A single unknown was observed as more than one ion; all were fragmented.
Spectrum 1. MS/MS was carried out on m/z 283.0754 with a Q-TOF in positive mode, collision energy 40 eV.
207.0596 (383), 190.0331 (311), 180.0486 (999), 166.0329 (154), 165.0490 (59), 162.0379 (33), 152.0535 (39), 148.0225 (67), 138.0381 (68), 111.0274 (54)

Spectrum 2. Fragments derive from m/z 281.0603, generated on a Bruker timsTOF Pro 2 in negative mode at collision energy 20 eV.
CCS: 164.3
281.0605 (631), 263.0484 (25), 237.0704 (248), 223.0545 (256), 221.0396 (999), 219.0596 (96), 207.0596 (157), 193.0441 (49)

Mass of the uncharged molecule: 282.0681 from 283.0754 as [M+H]+; 282.0676 from 281.0603 as [M-H]-.
{"formula": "C12H14N2O4S", "fragments": "from the [M+H]+ precursor, 207.0596 C10H11N2OS+, 190.0331 C10H8NOS+, 165.0490 C8H9N2S+", "name": "2-({5-ethyl-6-methyl-4-oxo-1H,4H-thieno[2,3-d]pyrimidin-2-yl}methoxy)acetic acid", "smiles": "CCc1c(C)sc2[nH]c(COCC(=O)O)nc(=O)c12"}
